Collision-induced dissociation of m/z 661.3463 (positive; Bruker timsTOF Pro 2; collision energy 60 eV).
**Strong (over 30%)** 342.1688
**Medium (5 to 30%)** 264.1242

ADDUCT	[2M+Na]+
FORMULA	C18H25NO4
FRAGMENTS	264.1242 C14H18NO4+
GROUPS	carboxylic acid; amide; benzene ring; piperidine
SMILES	CC(C)(C)c1ccccc1OCC(=O)N1CCC(C(=O)O)CC1
